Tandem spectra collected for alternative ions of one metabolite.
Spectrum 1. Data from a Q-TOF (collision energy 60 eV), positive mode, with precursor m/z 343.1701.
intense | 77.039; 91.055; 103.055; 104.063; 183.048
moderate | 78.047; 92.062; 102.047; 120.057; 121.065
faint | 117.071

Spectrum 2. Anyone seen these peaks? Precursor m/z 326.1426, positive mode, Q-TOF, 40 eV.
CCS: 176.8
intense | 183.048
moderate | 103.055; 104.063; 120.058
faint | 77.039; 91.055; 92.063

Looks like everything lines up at 325.1363 from 343.1701 as [M+NH4]+; 325.1353 from 326.1426 as [M+H]+ neutral.
Formula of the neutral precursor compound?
C16H23NO4S
Peak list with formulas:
from the [M+NH4]+ precursor, 183.048 C9H11O2S+; 104.063 C8H8+; 103.055 C8H7+; 91.055 C7H7+; 77.039 C6H5+
Assigned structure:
Cc1ccc(CNC(=O)C2(C(C)C)COC2)cc1S(C)(=O)=O
